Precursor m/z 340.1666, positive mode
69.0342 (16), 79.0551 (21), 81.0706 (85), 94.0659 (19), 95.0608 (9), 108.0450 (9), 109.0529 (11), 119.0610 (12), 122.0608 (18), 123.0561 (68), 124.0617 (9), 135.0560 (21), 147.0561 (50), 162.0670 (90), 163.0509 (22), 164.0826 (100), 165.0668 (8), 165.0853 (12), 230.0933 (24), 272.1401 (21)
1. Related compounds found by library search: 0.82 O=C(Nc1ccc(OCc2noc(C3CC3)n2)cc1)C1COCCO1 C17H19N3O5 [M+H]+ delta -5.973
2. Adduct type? [M+H]+
3. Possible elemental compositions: C19H21N3O3 (+3.0 ppm), C17H23F2N3S (+3.7 ppm), C17H18FN7 (-4.3 ppm); 43 CHNOPSFCl formulas within 10 ppm
4. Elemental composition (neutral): C19H21N3O3
5. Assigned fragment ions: 272.1401 C15H18N3O2+; 230.0933 C12H12N3O2+; 164.0826 C8H10N3O+; 162.0670 C8H8N3O+; 147.0561 C8H7N2O+; 123.0561 C6H7N2O+; 81.0706 C6H9+; 79.0551 C6H7+
6. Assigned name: N-{4-[(5-cyclopropyl-1,2,4-oxadiazol-3-yl)methoxy]phenyl}cyclohex-3-ene-1-carboxamide
7. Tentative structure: O=C(Nc1ccc(OCc2noc(C3CC3)n2)cc1)C1CC=CCC1
8. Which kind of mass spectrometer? Bruker timsTOF Pro 2
9. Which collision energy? 40 eV
10. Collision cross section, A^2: 192.2
